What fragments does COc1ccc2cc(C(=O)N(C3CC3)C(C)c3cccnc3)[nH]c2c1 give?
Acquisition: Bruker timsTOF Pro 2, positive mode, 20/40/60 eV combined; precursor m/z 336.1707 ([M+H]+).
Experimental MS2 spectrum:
major (over 30%): 106.066 [C7H8N+] 119.050 174.056 [C10H8NO2+] 336.171 [C20H22N3O2+]
moderate (5 to 30%): 80.050 [C5H6N+] 108.081 [C7H10N+] 146.061 [C9H8NO+] 146.097 [C10H12N+] 163.124 [C10H15N2+] 253.134
minor (up to 5%): 117.058 [C8H7N+] 120.082 [C8H10N+] 130.066 [C9H8N+] 131.073 [C9H9N+] 144.082 [C10H10N+] 148.078 [C9H10NO+] 172.065 [C10H8N2O+] 238.111 [C15H14N2O+]
